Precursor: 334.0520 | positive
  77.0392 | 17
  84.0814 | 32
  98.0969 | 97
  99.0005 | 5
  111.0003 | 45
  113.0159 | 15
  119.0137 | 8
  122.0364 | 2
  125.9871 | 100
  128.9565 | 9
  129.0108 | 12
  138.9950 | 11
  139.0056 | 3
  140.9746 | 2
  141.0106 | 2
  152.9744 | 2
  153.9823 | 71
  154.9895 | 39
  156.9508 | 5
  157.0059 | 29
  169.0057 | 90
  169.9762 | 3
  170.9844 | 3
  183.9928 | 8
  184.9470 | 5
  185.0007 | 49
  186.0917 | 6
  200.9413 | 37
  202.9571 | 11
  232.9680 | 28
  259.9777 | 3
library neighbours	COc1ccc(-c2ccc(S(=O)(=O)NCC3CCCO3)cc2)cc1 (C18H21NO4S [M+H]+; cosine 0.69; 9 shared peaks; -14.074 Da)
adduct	[M+H]+
formula	C13H16ClNO5S
fragments	232.9680 C8H6ClO4S+, 200.9413 C7H2ClO3S+, 185.0007 C8H6ClO3+, 169.0057 C8H6ClO2+, 157.0059 C7H6ClO2+, 154.9895 C7H4ClO2+, 111.0003 C6H4Cl+, 84.0814 C5H10N+
diagnostic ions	77.0392 = phenyl
rdbe	6
groups	carboxylic acid; methoxy; sulfonamide; benzene ring; pyrrolidine; aryl chloride
smiles	COc1c(C(=O)O)cc(Cl)cc1S(=O)(=O)N1CCC(C)C1
instrument	Bruker timsTOF Pro 2
collision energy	40 eV
ccs	168.3
